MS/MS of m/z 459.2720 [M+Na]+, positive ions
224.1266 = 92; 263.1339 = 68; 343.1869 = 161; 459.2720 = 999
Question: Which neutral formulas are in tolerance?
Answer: C25H40O6 (+0.7 ppm), C23H42F2O3S (+1.2 ppm), C17H38FN8O2P (-2.7 ppm), C23H45FO2S2 (-3.9 ppm), C20H42Cl2N6 (-4.6 ppm); 27 CHNOPSFCl formulas within 5 ppm
Question: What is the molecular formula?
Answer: C25H40O6
Question: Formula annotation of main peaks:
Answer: 343.1869 C19H28NaO4+
Question: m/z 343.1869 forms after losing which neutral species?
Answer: C6H12O2
Question: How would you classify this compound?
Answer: Organic acids and derivatives > Hydroxy acids and derivatives > Medium-chain hydroxy acids and derivatives
Question: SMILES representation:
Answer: CCC(C)(C)C(=O)OC1CC(C)C=C2C=CC(C)C(CCC(O)CC(O)CC(=O)O)C21
Question: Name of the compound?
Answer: Simvastatin acid
Question: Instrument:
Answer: Orbitrap ID-X
Question: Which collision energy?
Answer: stepped or merged NCE 20/45/60
